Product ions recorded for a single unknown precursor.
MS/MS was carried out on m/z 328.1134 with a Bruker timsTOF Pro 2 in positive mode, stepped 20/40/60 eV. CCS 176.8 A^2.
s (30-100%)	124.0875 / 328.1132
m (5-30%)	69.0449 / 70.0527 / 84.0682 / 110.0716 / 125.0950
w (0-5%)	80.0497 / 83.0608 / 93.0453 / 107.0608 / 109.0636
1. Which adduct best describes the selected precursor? [M+H]+
2. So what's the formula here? C14H18FN3O3S
3. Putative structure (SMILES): CCc1nn(C)cc1NS(=O)(=O)c1ccc(OC)c(F)c1C
4. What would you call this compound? N-(3-ethyl-1-methyl-1H-pyrazol-4-yl)-3-fluoro-4-methoxy-2-methylbenzene-1-sulfonamide
